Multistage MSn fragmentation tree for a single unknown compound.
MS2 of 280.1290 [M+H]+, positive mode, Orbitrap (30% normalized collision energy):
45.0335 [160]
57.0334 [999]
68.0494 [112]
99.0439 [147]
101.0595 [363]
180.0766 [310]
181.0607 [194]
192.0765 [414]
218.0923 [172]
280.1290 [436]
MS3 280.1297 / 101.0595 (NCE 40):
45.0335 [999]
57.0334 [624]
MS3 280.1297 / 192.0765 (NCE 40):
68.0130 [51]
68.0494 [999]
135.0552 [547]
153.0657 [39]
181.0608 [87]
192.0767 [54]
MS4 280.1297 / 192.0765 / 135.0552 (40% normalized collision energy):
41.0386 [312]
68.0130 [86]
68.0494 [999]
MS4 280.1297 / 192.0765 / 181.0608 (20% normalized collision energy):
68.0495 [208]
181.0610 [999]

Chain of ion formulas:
C13H18N3O4+, minus C8H9N3O2 gives C5H9O2+
C13H18N3O4+, minus C4H8O2 gives C9H10N3O2+, minus C2H3NO gives C7H7N2O+
formula	C13H17N3O4
smiles	O=C(NCC1COCCO1)c1cc(=O)[nH]c(C2CC2)n1
